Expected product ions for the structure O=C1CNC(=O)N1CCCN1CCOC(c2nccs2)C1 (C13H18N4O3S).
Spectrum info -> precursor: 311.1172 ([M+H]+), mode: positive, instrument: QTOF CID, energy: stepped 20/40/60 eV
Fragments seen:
84.0445;26
85.0398;183
113.0348;276
113.0713;164
141.0663;905
212.1031;312
311.1179;999
